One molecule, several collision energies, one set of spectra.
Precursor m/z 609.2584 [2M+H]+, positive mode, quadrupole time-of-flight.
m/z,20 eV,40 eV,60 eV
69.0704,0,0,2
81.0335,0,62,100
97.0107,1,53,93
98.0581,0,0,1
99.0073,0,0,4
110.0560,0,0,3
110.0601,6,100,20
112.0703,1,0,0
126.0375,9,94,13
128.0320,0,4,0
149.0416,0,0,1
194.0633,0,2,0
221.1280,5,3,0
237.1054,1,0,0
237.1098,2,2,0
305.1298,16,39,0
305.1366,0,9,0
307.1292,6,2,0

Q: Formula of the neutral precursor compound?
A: C16H20N2O2S
Q: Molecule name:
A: 3-cyclopentyl-1-[(furan-2-yl)methyl]-1-[(thiophen-2-yl)methyl]urea
Q: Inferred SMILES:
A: O=C(NC1CCCC1)N(Cc1ccco1)Cc1cccs1
